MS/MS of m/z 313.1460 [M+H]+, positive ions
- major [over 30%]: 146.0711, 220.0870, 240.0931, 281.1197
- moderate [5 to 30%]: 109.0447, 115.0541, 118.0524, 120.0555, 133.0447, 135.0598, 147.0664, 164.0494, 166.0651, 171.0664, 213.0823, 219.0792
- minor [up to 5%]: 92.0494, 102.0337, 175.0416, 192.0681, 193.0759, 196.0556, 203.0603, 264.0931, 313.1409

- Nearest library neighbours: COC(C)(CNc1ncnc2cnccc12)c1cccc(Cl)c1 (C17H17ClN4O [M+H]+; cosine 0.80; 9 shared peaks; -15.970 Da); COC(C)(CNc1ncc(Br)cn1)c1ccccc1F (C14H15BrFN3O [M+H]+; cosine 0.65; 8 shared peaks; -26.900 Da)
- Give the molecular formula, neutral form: C17H17FN4O
- Formula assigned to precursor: C17H18FN4O+
- Informative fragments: 109.0447 = fluorobenzyl
- Give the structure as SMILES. COC(C)(CNc1ncnc2ncccc12)c1ccccc1F
- Instrument: Orbitrap ID-X, MSn scans merged into one pseudo-MS2
- Collision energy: stepped or merged NCE 20/30/40/60
